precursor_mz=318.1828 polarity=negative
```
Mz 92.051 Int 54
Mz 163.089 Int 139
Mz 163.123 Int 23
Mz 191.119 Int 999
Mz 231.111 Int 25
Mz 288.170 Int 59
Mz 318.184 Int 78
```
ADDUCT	[M-H]-
FORMULA	C17H25N3O3
PRECURSOR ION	C17H24N3O3-
FRAGMENTS	288.170 C16H22N3O2-; 191.119 C11H15N2O-; 163.089 C9H11N2O-; 92.051 C6H6N-
SMILES	CCN(CC)C(=O)c1cccc(NC(=O)CN2CCOCC2)c1
INSTRUMENT	Bruker timsTOF Pro 2
COLLISION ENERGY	40 eV
CCS	184.5
